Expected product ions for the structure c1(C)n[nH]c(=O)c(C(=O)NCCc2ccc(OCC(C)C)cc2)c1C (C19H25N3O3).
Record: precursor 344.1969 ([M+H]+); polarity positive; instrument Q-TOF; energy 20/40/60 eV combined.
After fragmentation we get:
up to 5% at m/z 151.051 [C7H7N2O2+].
5 to 30% at m/z 77.038 [C6H5+] 91.054 [C7H7+] 93.070 [C7H9+] 103.054 [C8H7+] 128.050 [C9H6N+] 344.198 [C19H26N3O3+].
over 30% at m/z 121.065 [C8H9O+] 156.045 [C10H6NO+] 177.127 [C12H17O+] 185.071 213.066.
Ion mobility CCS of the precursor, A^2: 186.9
